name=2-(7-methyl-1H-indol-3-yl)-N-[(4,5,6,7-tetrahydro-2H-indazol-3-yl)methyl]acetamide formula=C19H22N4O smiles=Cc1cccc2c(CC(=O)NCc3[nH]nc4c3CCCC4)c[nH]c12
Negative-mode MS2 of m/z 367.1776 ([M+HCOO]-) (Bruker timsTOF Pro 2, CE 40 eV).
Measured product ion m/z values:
187.0882:1.00 (C11H11N2O-), 150.1032:0.28 (C8H12N3-), 321.1714:0.22 (C19H21N4O-), 121.0773:0.10 (C7H9N2-), 144.0814:0.09 (C10H10N-), 170.0601:0.04 (C11H8NO-)
